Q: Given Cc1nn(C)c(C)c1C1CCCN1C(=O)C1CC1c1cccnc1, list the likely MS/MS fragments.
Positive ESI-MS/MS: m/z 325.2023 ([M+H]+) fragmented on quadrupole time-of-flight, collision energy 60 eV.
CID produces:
No.,M/Z,I
1,70.065,19
2,91.054,59
3,92.049,5
4,101.039,4
5,106.065,3
6,109.077,3
7,111.092,4
8,117.057,58
9,118.065,100
10,123.092,6
11,128.049,6
12,133.076,5
13,135.092,4
14,146.060,24
15,147.092,10
16,149.107,5
CCS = 184.7
